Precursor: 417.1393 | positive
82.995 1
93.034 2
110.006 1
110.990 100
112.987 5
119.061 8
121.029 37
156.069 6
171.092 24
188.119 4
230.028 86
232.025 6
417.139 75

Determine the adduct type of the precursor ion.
[M+H]+
If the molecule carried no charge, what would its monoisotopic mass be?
416.1307
Formula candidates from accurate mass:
C23H20N4O2S (+3.2 ppm), C10H22F2N10O2S2 (-4.0 ppm), C11H24ClF3N4O7 (+8.3 ppm); 199 CHNOPSFCl formulas within 10 ppm
Chemical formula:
C23H20N4O2S
Which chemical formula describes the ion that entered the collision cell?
C23H21N4O2S+
What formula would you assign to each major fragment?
230.028 C12H8NO2S+; 171.092 C11H11N2+; 110.990 C5H3OS+
Molecular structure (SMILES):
O=C(Nc1ccc(C(=O)N2CCCC2c2nc3ccccc3[nH]2)cc1)c1cccs1
Instrument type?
Bruker timsTOF Pro 2
CE:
20/40/60 eV combined
CCS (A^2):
211.5
